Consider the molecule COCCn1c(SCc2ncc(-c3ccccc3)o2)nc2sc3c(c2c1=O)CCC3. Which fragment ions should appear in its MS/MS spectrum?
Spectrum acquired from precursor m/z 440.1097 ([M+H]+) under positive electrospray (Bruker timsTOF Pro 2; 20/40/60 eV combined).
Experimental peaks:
440.1110   19, 158.0607   89
105.0338   6, 103.0546   100
77.0388   5
